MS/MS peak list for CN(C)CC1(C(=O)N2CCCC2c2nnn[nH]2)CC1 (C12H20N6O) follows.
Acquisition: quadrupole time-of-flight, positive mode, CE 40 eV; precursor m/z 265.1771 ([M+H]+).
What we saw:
# M/Z,INTENSITY,annotation
82.066,0.11,C5H8N+
83.050,0.03,C5H7O+
95.060,0.02,C5H7N2+
96.081,0.02,C6H10N+
98.097,0.04,C6H12N+
99.105,0.02,C6H13N+
110.060,0.04,C6H8NO+
110.097,0.03,C7H12N+
123.069,0.02,C5H7N4+
124.076,0.02,C7H10NO+
124.113,0.15,C8H14N+
126.092,0.33,C7H12NO+
138.092,0.04,C8H12NO+
150.093,0.03,C9H12NO+
152.108,1.00,C9H14NO+
162.092,0.04,C10H12NO+
175.087,0.02,
179.155,0.05,C11H19N2+
